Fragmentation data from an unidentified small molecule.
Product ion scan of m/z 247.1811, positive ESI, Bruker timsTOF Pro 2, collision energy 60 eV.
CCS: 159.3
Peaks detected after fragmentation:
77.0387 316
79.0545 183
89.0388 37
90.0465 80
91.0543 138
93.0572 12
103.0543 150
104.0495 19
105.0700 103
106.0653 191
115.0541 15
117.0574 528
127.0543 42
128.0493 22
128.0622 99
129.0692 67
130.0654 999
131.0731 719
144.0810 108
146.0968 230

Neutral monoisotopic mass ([M+H]+): 247.1811 - 1.0073 = 246.1738 Da
10 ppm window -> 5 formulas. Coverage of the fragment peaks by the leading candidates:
C15H22N2O +2.5 ppm, 97%
C13H27O2P -4.2 ppm, 0%
C14H27ClO -5.0 ppm, 0%
C8H19FN8 +8.7 ppm, 75%
Highest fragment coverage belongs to C15H22N2O, which deviates by +2.5 ppm and has RDBE 6.
What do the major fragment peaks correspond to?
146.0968 C10H12N+, loss of C5H11NO
131.0731 C9H9N+, loss of C6H14NO
130.0654 C9H8N+, loss of C6H15NO
117.0574 C8H7N+, loss of C7H16NO
106.0653 C7H8N+, loss of C8H15NO
103.0543 C8H7+, loss of C7H16N2O
91.0543 C7H7+, loss of C8H16N2O; benzyl/tropylium
79.0545 C6H7+, loss of C9H16N2O
77.0387 C6H5+, loss of C9H18N2O; phenyl
So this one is N-(butan-2-yl)-2-methyl-1,2,3,4-tetrahydroquinoline-4-carboxamide, C15H22N2O, with SMILES CCC(C)NC(=O)C1CC(C)Nc2ccccc21.
